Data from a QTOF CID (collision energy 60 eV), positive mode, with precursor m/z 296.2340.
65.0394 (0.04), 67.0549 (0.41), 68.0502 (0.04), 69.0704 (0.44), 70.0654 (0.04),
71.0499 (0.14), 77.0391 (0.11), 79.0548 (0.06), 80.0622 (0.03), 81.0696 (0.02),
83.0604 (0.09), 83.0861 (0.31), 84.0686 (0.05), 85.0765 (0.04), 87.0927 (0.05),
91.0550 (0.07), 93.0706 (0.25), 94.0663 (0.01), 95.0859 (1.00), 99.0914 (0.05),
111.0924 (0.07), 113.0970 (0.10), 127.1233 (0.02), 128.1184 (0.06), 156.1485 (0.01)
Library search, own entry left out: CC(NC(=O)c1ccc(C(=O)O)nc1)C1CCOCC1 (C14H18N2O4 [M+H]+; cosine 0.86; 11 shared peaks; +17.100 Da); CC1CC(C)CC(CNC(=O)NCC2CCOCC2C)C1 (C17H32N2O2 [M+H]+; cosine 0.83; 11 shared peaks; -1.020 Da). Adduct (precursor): [M+H]+. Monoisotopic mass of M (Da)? 295.2260. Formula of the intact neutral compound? C16H29N3O2. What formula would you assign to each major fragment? 95.0859 C7H11+; 93.0706 C7H9+; 83.0861 C6H11+; 69.0704 C5H9+; 67.0549 C5H7+. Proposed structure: CCC1(C(=O)N2CCN(C3CCNC3)CC2)CCOCC1.
